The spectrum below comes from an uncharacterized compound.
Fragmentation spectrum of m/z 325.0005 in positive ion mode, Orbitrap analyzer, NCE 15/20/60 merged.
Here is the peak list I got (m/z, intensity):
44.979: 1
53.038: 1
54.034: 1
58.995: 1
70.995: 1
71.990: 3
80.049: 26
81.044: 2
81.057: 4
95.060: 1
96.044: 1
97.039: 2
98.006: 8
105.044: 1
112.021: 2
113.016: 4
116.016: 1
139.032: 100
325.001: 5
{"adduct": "[M+H]+", "fragments": "139.032 C6H7N2S+, 113.016 C4H5N2S+", "formula": "C13H13BrN2OS", "rdbe": "8", "groups": "thioether; benzene ring; pyrimidine; aryl bromide", "smiles": "Cc1ccc(OCCSc2ncccn2)c(Br)c1"}
